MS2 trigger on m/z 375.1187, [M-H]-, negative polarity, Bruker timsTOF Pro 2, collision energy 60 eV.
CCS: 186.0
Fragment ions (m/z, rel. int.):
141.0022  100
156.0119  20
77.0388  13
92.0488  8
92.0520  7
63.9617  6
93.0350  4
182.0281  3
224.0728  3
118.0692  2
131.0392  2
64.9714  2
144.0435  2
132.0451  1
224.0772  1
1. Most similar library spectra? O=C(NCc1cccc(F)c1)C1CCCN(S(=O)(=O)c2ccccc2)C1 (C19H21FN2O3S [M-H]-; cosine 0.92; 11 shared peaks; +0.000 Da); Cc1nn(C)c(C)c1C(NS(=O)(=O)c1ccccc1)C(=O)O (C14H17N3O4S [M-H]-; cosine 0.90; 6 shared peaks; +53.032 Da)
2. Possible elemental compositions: C19H21FN2O3S (+0.8 ppm), C14H28Cl2FN2O2P (+2.7 ppm), C13H19F2N6O3P (+9.4 ppm); 128 CHNOPSFCl formulas within 10 ppm
3. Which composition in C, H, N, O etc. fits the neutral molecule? C19H21FN2O3S
4. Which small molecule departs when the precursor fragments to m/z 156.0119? C13H14FNO
5. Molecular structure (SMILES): O=C(NCc1ccccc1F)C1CCCN(S(=O)(=O)c2ccccc2)C1
